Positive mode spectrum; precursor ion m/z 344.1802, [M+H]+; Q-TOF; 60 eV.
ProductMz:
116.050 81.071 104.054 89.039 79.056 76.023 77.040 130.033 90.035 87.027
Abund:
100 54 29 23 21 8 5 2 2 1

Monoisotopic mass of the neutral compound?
343.1718
Formula, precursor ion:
C19H26N3OS+
Fragment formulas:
116.050 C8H6N+; 104.054 C4H10NS+; 81.071 C6H9+
Propose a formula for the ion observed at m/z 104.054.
C4H10NS+
Going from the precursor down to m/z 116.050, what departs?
C11H20N2OS
Which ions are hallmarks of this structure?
77.040 = phenyl
Give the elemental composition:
C19H25N3OS
Rings/DBs:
9
Q: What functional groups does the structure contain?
amide; secondary amine; nitrile; thioether; benzene ring
Best-matching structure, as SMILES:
N#Cc1ccc(CNC2CCC(C(=O)N3CCSCC3)CC2)cc1
